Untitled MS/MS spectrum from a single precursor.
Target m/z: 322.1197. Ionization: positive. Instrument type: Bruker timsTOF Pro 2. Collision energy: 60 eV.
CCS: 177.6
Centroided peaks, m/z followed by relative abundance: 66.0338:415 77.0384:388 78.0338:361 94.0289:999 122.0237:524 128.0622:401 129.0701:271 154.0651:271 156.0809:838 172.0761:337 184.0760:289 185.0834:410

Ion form [M+H]+; neutral M computed as 322.1197 - 1.0073 = 321.1124.
10 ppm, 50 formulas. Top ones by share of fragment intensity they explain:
C15H16FN3O4 -0.2 ppm, 100%
C11H15N9OS +1.2 ppm, 100%
C16H20NO4P -1.8 ppm, 100%
C17H20ClNO3 -2.3 ppm, 100%
C18H15N3O3 +3.4 ppm, 100%
Equal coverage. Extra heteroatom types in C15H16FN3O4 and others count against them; C18H15N3O3 stands (+3.4 ppm, RDBE 13).
Explained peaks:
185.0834 C12H11NO+, loss of C6H5N2O2
184.0760 C12H10NO+, loss of C6H6N2O2
172.0761 C11H10NO+, loss of C7H6N2O2
156.0809 C11H10N+, loss of C7H6N2O3
122.0237 C6H4NO2+, loss of C12H12N2O
94.0289 C5H4NO+, loss of C13H12N2O2
78.0338 C5H4N+, loss of C13H12N2O3
77.0384 C6H5+, loss of C12H11N3O3; phenyl
66.0338 C4H4N+, loss of C14H12N2O3
So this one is 2-oxo-N-[(2-phenoxypyridin-4-yl)methyl]-1,2-dihydropyridine-4-carboxamide, C18H15N3O3, with SMILES O=C(NCc1ccnc(Oc2ccccc2)c1)c1cc[nH]c(=O)c1.
